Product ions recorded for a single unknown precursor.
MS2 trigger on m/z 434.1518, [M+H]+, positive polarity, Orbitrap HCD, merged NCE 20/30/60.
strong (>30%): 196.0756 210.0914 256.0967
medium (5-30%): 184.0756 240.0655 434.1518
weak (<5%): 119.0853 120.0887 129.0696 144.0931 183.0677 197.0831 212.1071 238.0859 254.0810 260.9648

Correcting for [M+H]+, the parent compound comes out at 434.1518 - 1.0073 = 433.1445 Da.
formula_candidates=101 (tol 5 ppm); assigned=C26H24ClNO3; error=+0.1 ppm; rdbe=15
Key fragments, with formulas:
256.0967 C15H14NO3+, loss of C11H11Cl
240.0655 C14H10NO3+, loss of C12H15Cl
210.0914 C14H12NO+, loss of C12H13ClO2
196.0756 C13H10NO+, loss of C13H15ClO2
184.0756 C12H10NO+, loss of C14H15ClO2
Give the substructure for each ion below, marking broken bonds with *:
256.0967 *Oc1ccc2ncc(C=CC(=O)O)c(C3CC3)c2c1
240.0655 *c1c(C=CC(=O)O)cnc2ccc(OC(*)C)cc12
184.0756 *Oc1ccc2ncc(*)c(C3CC3)c2c1
Answer: C26H24ClNO3, CC(Oc1ccc2ncc(C=CC(=O)O)c(C3CC3)c2c1)c1c(Cl)cccc1C1CC1
